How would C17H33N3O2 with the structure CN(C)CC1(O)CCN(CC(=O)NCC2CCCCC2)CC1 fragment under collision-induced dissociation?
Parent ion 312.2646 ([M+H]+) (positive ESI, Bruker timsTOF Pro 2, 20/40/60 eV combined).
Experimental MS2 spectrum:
pk 94.066 73 (C6H8N+);
pk 96.081 98 (C6H10N+);
pk 98.061 111 (C5H8NO+);
pk 108.081 390 (C7H10N+);
pk 110.097 344 (C7H12N+);
pk 112.113 295 (C7H14N+);
pk 140.131 58 (C8H16N2+);
pk 153.139 64 (C9H17N2+);
pk 249.197 289 (C15H25N2O+);
pk 267.208 833 (C15H27N2O2+);
pk 294.255 280 (C17H32N3O+);
pk 312.266 1000 (C17H34N3O2+)
Collision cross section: 185.2
